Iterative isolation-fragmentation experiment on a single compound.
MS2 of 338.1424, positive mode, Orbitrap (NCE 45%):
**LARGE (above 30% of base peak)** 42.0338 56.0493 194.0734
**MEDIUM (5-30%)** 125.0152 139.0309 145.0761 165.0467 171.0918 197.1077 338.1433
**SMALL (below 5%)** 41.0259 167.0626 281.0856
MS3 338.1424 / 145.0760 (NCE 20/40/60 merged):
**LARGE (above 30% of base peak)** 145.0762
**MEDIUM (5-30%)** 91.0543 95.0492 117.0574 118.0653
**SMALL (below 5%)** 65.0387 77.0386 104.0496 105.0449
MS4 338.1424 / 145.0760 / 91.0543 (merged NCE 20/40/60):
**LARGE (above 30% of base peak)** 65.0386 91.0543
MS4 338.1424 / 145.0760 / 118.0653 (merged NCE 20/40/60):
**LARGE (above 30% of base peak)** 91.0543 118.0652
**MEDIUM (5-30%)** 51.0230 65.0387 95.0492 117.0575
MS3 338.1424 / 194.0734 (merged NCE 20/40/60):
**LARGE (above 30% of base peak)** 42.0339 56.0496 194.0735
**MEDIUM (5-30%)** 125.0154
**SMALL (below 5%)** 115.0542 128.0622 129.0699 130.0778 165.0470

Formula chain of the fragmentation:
C20H21ClN3+, minus C11H12ClN gives C9H9N2+, minus C2H2N2 gives C7H7+
C20H21ClN3+, minus C11H12ClN gives C9H9N2+, minus CHN gives C8H8N+
C20H21ClN3+, minus C9H8N2 gives C11H13ClN+
{"adduct": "[M+H]+", "formula": "C20H20ClN3", "smiles": "Clc1ccc(C2(c3ccc(-c4cn[nH]c4)cc3)CCNCC2)cc1"}
